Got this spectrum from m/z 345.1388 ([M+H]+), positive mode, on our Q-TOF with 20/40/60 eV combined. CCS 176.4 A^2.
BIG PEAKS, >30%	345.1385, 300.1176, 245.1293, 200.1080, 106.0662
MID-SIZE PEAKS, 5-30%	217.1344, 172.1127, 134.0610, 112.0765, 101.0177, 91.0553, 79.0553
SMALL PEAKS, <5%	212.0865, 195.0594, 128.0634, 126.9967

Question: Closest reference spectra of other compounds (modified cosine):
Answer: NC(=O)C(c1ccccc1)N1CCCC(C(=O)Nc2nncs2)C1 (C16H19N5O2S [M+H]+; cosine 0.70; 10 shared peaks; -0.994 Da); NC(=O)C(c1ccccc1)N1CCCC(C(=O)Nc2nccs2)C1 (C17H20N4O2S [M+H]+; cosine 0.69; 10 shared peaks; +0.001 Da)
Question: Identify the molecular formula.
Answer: C17H20N4O2S
Question: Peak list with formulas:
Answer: 300.1176 C16H18N3OS+; 245.1293 C14H17N2O2+; 106.0662 C7H8N+
Question: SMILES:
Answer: NC(=O)C(c1ccccc1)N1CCC(C(=O)Nc2nccs2)CC1
